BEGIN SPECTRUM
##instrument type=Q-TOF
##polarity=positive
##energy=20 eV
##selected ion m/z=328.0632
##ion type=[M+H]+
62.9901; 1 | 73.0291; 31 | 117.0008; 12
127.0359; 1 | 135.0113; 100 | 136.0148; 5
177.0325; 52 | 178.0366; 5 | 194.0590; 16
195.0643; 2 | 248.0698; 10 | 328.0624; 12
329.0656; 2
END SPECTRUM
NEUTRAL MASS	327.0552
CANDIDATE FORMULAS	C12H13F4NO3S (+2.1 ppm), C18H14FNS2 (+2.3 ppm), C7H15Cl2N9S (+3.4 ppm), C10H19ClN3O3PS (-4.3 ppm), C17H10FNO5 (+5.0 ppm); 81 CHNOPSFCl formulas within 10 ppm
FORMULA	C12H13F4NO3S
FRAGMENTS	248.0698 C11H10F4NO+, 194.0590 C8H8F4N+, 177.0325 C8H5F4+, 135.0113 C4H7O3S+, 117.0008 C4H5O2S+
SMILES	CS(=O)(=O)CCC(=O)NC(c1ccc(F)cc1)C(F)(F)F
